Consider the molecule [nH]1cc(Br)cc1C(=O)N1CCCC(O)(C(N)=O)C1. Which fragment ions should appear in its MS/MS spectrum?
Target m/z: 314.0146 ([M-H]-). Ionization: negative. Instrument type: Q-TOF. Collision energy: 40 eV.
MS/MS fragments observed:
78.919:9 Br- | 125.072:21 C6H9N2O- | 126.056:3 C6H8NO2- | 142.937:3 C4H2BrN- | 143.083:5 C6H11N2O2- | 143.945:29 C4H3BrN- | 170.933:13 C5H2BrNO- | 171.941:9 C5H3BrNO- | 186.952:10 C5H4BrN2O- | 187.935:4 | 200.966:5 C6H6BrN2O- | 240.997:3 C9H10BrN2O- | 252.998:8 C10H10BrN2O- | 268.994:100 C10H10BrN2O2- | 296.004:22 C11H11BrN3O2- | 314.014:3 C11H13BrN3O3-
Collision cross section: 158.6
